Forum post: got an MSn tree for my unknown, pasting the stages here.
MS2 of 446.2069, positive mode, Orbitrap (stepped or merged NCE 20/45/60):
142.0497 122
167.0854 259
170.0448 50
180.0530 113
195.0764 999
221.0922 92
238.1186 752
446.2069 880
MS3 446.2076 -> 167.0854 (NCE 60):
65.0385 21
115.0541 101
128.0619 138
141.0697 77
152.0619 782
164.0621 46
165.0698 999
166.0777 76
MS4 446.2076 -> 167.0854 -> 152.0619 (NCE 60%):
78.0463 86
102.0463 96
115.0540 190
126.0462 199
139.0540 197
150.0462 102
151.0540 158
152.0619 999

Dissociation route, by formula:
C26H28N3O4+ -(C13H17N3O4)-> C13H11+ -(CH3)-> C12H8+
Note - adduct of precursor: [M+H]+
From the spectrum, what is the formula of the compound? C26H27N3O4
In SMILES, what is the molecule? COc1cn2c(cc1=O)C(=O)N(CCNC(=O)CC(c1ccccc1)c1ccccc1)CC2
